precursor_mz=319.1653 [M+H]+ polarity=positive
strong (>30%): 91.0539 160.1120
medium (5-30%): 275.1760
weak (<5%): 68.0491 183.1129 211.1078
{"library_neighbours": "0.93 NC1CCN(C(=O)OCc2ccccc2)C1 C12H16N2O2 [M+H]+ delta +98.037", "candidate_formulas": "C8H24FN6O4P (-0.1 ppm), C17H22N2O4 (+0.2 ppm), C11H23N6O3P (+3.5 ppm), C15H27O5P (-5.0 ppm); 18 CHNOPSFCl formulas within 5 ppm", "formula": "C17H22N2O4", "neutral_losses": "CO2 (carbon dioxide) to 275.1760", "diagnostic_ions": "91.0539 = benzyl/tropylium", "smiles": "C1CN(C(=O)C2CCCN2C(=O)OCc2ccccc2)CCO1", "instrument": "Orbitrap ID-X", "collision_energy": "NCE 20/30/60 merged"}
